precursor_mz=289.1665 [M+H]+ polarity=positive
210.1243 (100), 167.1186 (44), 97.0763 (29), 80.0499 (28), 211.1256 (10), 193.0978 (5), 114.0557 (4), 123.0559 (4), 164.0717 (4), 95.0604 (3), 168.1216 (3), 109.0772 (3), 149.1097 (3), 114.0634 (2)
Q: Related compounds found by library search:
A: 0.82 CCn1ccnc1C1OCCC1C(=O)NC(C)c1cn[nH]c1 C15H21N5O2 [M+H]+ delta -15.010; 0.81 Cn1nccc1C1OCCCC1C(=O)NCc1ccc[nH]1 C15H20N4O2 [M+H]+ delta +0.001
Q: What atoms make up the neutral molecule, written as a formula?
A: C15H20N4O2
Q: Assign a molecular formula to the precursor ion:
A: C15H21N4O2+
Q: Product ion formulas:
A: 210.1243 C10H16N3O2+, 193.0978 C10H13N2O2+, 167.1186 C9H15N2O+, 97.0763 C5H9N2+, 80.0499 C5H6N+
Q: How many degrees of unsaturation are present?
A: 8
Q: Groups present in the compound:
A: amide; pyrazole
Q: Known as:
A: (2S,3S)-2-(1,5-dimethyl-1H-pyrazol-4-yl)-N-[(1H-pyrrol-2-yl)methyl]oxolane-3-carboxamide
Q: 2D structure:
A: C1(c2cnn(C)c2C)OCCC1C(=O)NCc1ccc[nH]1
Q: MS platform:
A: Bruker timsTOF Pro 2
Q: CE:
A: 20 eV
Q: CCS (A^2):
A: 162.0
